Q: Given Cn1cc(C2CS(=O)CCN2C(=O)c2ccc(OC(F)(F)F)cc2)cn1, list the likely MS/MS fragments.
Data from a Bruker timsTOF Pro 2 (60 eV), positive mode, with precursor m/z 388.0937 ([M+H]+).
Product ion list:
189.016:100; 95.030:45; 161.021:26; 189.029:13; 107.061:10; 109.076:6; 75.024:5; 123.036:3; 150.103:3; 188.032:2; 74.016:2; 80.050:2; 179.031:2
Ion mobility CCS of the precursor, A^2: 193.8
